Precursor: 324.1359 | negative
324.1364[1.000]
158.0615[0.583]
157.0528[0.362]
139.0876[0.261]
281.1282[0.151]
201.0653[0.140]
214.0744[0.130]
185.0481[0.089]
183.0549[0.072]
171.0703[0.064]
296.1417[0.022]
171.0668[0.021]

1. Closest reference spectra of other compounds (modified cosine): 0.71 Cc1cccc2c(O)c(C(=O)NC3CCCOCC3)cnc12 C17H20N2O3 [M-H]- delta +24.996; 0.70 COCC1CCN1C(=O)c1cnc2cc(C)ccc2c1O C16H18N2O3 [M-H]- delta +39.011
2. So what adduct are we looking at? [M-H]-
3. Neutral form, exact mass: 325.1426
4. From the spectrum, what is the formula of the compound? C18H19N3O3
5. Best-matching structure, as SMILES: Cc1cccc2c(O)c(C(=O)N3CCCC4C(=O)NCC43)cnc12
6. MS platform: Bruker timsTOF Pro 2
7. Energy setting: 40 eV
8. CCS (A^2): 178.9
